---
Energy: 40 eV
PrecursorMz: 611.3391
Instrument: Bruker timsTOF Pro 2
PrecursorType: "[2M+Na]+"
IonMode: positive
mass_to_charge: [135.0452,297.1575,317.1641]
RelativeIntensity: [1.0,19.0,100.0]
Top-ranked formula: C16H23FN2O2. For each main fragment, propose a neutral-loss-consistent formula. 317.1641 C16H23FN2NaO2+, 297.1575 C16H22N2NaO2+.
